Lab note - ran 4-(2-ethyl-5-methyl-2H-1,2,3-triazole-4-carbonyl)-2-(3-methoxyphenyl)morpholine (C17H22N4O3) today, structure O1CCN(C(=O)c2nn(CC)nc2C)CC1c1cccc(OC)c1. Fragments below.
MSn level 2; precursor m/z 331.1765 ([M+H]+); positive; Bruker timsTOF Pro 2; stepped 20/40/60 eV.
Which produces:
# LARGE, over 30%
110.0355, 138.0671, 331.1774
# MEDIUM, 5 to 30%
176.1078, 181.1090, 182.0948, 258.1246, 313.1669
# SMALL, up to 5%
91.0549, 144.0572, 159.0810, 244.1447, 260.1403
Ion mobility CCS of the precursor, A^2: 181.4
